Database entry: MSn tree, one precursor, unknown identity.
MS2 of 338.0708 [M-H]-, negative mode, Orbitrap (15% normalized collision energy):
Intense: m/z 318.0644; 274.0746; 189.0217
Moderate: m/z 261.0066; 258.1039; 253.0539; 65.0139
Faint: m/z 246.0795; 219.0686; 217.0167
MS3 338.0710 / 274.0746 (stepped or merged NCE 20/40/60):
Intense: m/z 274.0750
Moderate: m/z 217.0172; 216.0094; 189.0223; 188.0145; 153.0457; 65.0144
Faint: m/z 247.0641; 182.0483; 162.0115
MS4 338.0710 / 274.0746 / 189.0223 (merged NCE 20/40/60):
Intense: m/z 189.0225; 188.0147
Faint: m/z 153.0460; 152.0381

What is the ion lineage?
C15H14ClFN3O3-, minus CHFO2 gives C14H13ClN3O-
formula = C15H15ClFN3O3
smiles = CCCN(Cc1c(F)cccc1Cl)C(=O)c1cc(C(=O)O)[nH]n1
